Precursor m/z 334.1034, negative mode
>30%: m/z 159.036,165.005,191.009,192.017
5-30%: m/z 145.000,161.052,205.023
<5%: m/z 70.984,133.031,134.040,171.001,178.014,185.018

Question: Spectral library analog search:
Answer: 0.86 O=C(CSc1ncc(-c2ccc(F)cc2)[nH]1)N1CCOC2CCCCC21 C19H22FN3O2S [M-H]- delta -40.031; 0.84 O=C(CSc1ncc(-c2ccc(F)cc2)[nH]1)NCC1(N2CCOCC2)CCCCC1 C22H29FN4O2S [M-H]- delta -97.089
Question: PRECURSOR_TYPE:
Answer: [M-H]-
Question: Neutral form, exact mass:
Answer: 335.1104
Question: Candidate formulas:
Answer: C10H18ClN7O4 (-0.6 ppm), C16H18FN3O2S (+0.9 ppm), C10H21Cl2F2N5O (+4.6 ppm); 68 CHNOPSFCl formulas within 10 ppm
Question: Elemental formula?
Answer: C16H18FN3O2S
Question: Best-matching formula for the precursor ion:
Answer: C16H17FN3O2S-
Question: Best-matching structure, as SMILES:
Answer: O=C(CSc1ncc(-c2ccc(F)cc2)[nH]1)NCC1CCCO1
Question: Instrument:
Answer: Bruker timsTOF Pro 2
Question: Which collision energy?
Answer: 60 eV
Question: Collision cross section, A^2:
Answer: 175.8
